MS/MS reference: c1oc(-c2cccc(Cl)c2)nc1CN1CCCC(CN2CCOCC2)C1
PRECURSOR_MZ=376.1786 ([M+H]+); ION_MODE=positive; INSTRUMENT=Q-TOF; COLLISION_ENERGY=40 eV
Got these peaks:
BIG PEAKS (>30%) | 137.0157, 164.0267 [C9H7ClN+], 192.0216 [C10H7ClNO+], 289.1108 [C16H18ClN2O+]
MID-SIZE PEAKS (5-30%) | 100.0761 [C5H10NO+], 235.0644 [C12H12ClN2O+]
SMALL PEAKS (<5%) | 376.1796 [C20H27ClN3O2+]
